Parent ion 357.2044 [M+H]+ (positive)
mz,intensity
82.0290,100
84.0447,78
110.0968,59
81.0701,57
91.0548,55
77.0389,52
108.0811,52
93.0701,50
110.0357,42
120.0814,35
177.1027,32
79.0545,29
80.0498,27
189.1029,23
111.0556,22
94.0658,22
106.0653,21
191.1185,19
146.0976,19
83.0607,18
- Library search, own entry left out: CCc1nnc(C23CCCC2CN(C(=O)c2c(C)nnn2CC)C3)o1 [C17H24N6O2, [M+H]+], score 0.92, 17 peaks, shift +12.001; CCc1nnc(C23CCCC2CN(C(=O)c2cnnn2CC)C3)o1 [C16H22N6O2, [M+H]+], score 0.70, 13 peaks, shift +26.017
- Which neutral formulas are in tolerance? C15H33O7P (+2.1 ppm), C18H24N6O2 (+2.9 ppm), C20H30F2OS (-4.0 ppm), C17H28N2O6 (+6.7 ppm), C26H25F (+8.7 ppm); 48 CHNOPSFCl formulas within 10 ppm
- What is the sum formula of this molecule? C18H24N6O2
- Groups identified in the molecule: amide, pyrrolidine
- Deduced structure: CCn1nnc(C)c1C(=O)N1CC2CCCC2(c2nnc(C3CC3)o2)C1
- MS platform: Bruker timsTOF Pro 2
- Which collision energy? 60 eV
- Collision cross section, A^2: 186.7
